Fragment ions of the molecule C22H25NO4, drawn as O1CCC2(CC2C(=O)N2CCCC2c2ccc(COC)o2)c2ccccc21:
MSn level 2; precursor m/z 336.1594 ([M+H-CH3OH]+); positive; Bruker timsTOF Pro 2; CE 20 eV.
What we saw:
Large (above 30% of base peak): 150.092 [C9H12NO+] 187.076 [C12H11O2+] 336.160 [C21H22NO3+] | Medium (5-30%): 70.066 [C4H8N+] 81.034 [C5H5O+] 159.081 [C11H11O+] 239.107 [C16H15O2+] | Small (below 5%): 133.065 [C9H9O+] 135.081 [C9H11O+] 157.065 [C11H9O+] 169.065 [C12H9O+] 185.060 [C12H9O2+] 190.088 [C11H12NO2+] 199.077 [C13H11O2+] 267.103 [C17H15O3+]
Ion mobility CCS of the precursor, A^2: 184.3
